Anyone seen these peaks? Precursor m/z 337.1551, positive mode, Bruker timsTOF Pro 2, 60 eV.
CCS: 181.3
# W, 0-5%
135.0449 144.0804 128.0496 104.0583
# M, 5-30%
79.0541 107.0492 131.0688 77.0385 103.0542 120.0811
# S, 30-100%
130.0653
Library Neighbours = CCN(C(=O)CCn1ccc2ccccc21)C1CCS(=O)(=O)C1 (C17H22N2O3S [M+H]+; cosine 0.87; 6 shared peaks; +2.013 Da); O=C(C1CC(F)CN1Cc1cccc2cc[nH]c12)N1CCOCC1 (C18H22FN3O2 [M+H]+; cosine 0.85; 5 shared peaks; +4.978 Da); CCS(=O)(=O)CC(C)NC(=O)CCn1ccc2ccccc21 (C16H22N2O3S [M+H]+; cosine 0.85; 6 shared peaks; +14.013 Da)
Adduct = [M+H]+
Formula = C20H20N2O3
Fragments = 130.0653 C9H8N+; 107.0492 C7H7O+; 79.0541 C6H7+
Smiles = CN(C(=O)CCc1ccc2[nH]ccc2c1)C(C(=O)O)c1ccccc1
